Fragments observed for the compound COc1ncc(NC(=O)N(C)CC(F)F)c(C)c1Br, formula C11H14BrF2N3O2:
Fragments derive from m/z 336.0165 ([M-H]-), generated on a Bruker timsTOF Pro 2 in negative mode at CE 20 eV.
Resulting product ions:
mass_to_charge = np.array([78.919, 225.939, 238.984, 240.962, 264.963, 296.005, 316.010, 336.017])
abundance = np.array([2, 17, 4, 42, 10, 22, 100, 2])
CCS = 163.8
